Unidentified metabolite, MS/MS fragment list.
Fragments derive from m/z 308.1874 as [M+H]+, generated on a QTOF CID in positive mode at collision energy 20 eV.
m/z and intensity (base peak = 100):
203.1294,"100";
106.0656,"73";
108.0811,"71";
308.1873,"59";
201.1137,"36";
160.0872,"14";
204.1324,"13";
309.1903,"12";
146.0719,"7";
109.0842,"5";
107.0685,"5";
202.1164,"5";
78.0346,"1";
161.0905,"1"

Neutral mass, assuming [M+H]+: 308.1874 - 1.0073 = 307.1801 Da.
Accurate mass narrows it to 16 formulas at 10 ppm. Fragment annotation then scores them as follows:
C18H21N5 +1.4 ppm, 88%
C15H22FN5O -2.3 ppm, 88%
C15H25N5S -9.6 ppm, 88%
Result: C18H21N5 (+1.4 ppm, RDBE 11). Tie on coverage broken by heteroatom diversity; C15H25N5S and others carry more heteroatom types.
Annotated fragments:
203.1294 C11H15N4+, loss of C7H7N
201.1137 C11H13N4+, loss of C7H9N
160.0872 C9H10N3+, loss of C9H12N2
146.0719 C8H8N3+, loss of C10H14N2
108.0811 C7H10N+, loss of C11H12N4
106.0656 C7H8N+, loss of C11H14N4
Substructure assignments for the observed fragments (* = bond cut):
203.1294 *N1CCCN(c2ncccc2C#N)CC1
201.1137 *N1CCCN(c2ncccc2C#N)CC1
108.0811 *C(C)c1cccnc1
106.0656 *C(C)c1cccnc1
The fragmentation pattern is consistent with CC(c1cccnc1)N1CCCN(c2ncccc2C#N)CC1, formula C18H21N5.
